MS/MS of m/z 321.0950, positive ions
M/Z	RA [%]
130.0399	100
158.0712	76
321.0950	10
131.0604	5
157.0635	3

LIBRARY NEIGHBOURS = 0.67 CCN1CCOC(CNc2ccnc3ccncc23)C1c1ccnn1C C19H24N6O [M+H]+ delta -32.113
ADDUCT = [M+H]+
NEUTRAL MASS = 320.0885
FORMULA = C15H11F3N4O
PRECURSOR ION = C15H12F3N4O+
SMILES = N#Cc1ncccc1N1CC(Oc2ccnc(C(F)(F)F)c2)C1
INSTRUMENT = Orbitrap ID-X
COLLISION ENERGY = NCE 30
